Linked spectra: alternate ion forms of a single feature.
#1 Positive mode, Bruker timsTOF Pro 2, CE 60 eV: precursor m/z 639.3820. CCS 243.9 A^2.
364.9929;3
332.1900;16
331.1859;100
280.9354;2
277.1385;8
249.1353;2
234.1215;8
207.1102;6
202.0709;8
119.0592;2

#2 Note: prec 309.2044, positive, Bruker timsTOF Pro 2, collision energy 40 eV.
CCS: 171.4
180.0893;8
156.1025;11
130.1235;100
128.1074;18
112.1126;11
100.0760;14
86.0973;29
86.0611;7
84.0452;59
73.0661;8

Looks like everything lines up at 308.1964 from 639.3820 as [2M+Na]+; 308.1971 from 309.2044 as [M+H]+ neutral.
Candidate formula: C14H24N6O2
Major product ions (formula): from the [M+H]+ precursor, 130.1235 C7H16NO+, 128.1074 C7H14NO+, 100.0760 C5H10NO+, 86.0973 C5H12N+, 84.0452 C4H6NO+
Elucidated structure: CCC1CN(C(=O)NCc2nnnn2CC2CC2)CCCO1
